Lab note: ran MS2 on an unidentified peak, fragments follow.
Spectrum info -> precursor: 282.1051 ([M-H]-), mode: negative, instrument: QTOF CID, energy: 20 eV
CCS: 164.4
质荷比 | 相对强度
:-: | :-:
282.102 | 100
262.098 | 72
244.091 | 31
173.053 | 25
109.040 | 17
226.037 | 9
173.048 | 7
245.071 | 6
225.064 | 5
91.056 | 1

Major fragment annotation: 262.098 C13H13FN3O2-; 245.071 C13H10FN2O2-; 225.064 C13H9N2O2-; 109.040 C5H5N2O-
Which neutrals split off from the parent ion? FH (hydrogen fluoride) to 262.098
From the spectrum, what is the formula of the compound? C13H15F2N3O2
Annotation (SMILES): NC(=O)C1CN(Cc2c(F)cccc2F)CC1C(N)=O
